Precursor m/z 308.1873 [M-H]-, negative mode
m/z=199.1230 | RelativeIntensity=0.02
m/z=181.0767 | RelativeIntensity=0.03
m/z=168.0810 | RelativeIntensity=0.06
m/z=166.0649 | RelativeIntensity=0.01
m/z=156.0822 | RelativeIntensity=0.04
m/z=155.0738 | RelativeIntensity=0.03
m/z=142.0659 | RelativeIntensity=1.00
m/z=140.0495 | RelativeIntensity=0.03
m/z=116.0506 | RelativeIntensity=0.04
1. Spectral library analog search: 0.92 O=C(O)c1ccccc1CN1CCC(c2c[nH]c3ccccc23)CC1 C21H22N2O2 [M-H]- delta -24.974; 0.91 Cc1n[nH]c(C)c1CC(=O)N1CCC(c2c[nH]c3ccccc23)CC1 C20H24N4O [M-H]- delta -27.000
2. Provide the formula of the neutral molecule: C18H23N5
3. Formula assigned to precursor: C18H22N5-
4. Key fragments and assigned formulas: 168.0810 C12H10N-; 156.0822 C11H10N-; 142.0659 C10H8N-; 116.0506 C8H6N-
5. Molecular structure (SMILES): CCn1nncc1CN1CCC(c2c[nH]c3ccccc23)CC1
6. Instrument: Bruker timsTOF Pro 2
7. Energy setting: 60 eV
8. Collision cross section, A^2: 183.0
